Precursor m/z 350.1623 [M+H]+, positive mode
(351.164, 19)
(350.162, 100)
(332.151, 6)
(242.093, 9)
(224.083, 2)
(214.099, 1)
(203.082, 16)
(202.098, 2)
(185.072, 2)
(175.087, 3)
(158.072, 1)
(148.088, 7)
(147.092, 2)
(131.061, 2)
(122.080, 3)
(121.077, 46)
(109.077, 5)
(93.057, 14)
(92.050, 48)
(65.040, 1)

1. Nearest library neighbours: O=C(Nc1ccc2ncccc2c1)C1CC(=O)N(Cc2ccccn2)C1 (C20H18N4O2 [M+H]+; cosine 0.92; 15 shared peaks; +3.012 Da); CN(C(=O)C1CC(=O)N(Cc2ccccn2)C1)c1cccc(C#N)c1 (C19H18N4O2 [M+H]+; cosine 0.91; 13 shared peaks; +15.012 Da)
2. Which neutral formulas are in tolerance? C17H24N3O3P (-1.4 ppm), C15H27NO6S (-2.5 ppm), C19H19N5O2 (+3.3 ppm), C15H24FNO7 (+3.8 ppm); 51 CHNOPSFCl formulas within 10 ppm
3. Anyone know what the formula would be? C19H19N5O2
4. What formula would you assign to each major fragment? 242.093 C13H12N3O2+, 203.082 C11H11N2O2+, 148.088 C8H10N3+, 121.077 C7H9N2+, 92.050 C6H6N+
5. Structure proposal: Cc1n[nH]c2cc(NC(=O)C3CC(=O)N(Cc4ccccn4)C3)ccc12
6. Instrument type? Bruker timsTOF Pro 2
7. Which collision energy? 20/40/60 eV combined
8. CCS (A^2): 187.5
